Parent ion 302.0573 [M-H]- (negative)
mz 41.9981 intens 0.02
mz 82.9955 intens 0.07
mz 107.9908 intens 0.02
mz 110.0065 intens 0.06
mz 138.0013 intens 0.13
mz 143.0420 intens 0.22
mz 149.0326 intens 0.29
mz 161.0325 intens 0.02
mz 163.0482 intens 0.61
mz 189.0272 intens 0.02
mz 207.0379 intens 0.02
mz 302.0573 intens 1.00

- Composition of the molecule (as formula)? C12H12F3N3OS
- Structure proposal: Cc1cc(C(F)(F)F)nn1CC(=O)NCc1cccs1
- Instrument: Orbitrap ID-X
- Collision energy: NCE 20%
